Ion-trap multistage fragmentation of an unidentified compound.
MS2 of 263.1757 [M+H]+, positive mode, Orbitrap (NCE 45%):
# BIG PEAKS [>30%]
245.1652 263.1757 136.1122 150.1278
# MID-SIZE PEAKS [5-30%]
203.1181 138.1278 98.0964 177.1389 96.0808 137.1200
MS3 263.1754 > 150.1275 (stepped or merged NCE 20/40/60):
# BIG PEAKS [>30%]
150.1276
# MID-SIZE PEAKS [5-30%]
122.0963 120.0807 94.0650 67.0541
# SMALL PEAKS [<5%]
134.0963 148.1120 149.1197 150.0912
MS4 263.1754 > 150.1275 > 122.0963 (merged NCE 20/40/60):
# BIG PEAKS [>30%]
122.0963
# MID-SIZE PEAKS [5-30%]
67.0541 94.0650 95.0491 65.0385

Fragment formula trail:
C15H23N2O2+ -(C5H7NO2)-> C10H16N+ -(C2H4)-> C8H12N+
Formula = C15H22N2O2
Class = Alkaloids and derivatives > Lupin alkaloids > Matrine alkaloids
Smiles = O=C1C=CCC2C3CCC[N+]4([O-])CCCC(CN12)C34
Name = Oxysophocarpine
Main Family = Fabaceae
